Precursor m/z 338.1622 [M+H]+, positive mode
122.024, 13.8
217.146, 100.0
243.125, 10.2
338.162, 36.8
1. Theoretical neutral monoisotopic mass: 337.1539
2. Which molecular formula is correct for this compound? C18H19N5O2
3. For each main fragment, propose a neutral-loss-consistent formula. 243.125 C13H15N4O+; 217.146 C12H17N4+; 122.024 C6H4NO2+
4. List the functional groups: amide, pyridine, pyrazole
5. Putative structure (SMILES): CC(C)(C)c1cc(NC(=O)c2ccc(O)nc2)n(-c2ccccn2)n1
6. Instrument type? Bruker timsTOF Pro 2
7. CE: 20 eV
8. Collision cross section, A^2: 186.4
